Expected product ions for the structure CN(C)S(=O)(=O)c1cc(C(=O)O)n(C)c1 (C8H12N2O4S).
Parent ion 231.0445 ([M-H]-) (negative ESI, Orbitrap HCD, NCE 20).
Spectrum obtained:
Strong, above 30% of base peak at m/z 187.0544 [C7H11N2O2S-].
Medium, 5-30% at m/z 144.0125 [C5H6NO2S-], 231.0441 [C8H11N2O4S-], 108.0126 [C2H6NO2S-].
Weak, below 5% at m/z 143.0047 [C5H5NO2S-].
